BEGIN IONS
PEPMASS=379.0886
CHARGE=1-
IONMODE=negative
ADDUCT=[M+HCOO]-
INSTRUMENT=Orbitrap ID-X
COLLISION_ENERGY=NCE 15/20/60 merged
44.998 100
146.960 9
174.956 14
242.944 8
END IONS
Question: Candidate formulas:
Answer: C17H19ClN2OS (-0.8 ppm), C9H23ClN4O3S2 (+1.2 ppm), C14H20ClFN2O2S (-4.2 ppm); 39 CHNOPSFCl formulas within 5 ppm
Question: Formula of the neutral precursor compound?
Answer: C17H19ClN2OS
Question: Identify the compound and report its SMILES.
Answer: O=C(NCc1ccc(Cl)cc1)N1CCC(c2ccsc2)CC1
